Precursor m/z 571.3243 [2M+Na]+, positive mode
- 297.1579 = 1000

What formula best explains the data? C16H22N2O2. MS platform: Bruker timsTOF Pro 2. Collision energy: 20 eV. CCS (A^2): 236.1.
